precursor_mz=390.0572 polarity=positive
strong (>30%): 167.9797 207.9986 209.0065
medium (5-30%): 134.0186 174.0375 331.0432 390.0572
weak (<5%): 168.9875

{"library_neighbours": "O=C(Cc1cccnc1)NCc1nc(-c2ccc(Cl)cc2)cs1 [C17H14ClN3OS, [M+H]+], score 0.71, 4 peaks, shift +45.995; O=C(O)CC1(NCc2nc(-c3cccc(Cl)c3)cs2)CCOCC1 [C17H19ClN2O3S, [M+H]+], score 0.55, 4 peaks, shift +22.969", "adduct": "[M+H]+", "neutral_mass": "389.0489", "formula": "C19H16ClNO4S", "smiles": "Cc1cc(OCc2nc(-c3ccccc3Cl)cs2)ccc1OCC(=O)O", "instrument": "Orbitrap ID-X", "collision_energy": "stepped or merged NCE 20/30/60"}
